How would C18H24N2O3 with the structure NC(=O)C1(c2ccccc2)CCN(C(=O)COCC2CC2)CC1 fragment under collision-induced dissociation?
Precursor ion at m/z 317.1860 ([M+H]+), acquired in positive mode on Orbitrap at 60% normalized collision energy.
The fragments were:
| ProductMz | Relative intensity | assignment |
| --- | --- | --- |
| 218.118 | 10 | C13H16NO2+ |
| 160.112 | 12 | C11H14N+ |
| 158.096 | 7 | C11H12N+ |
| 145.065 | 3 | C10H9O+ |
| 143.085 | 58 | C11H11+ |
| 141.070 | 3 | C11H9+ |
| 131.085 | 9 | C10H11+ |
| 128.062 | 33 | C10H8+ |
| 117.070 | 3 | C9H9+ |
| 115.054 | 7 | C9H7+ |
| 91.054 | 4 | C7H7+ |
| 88.039 | 26 | C3H6NO2+ |
| 56.049 | 10 | C3H6N+ |
| 55.054 | 100 | C4H7+ |
| 53.038 | 6 | C4H5+ |
| 42.034 | 3 | C2H4N+ |
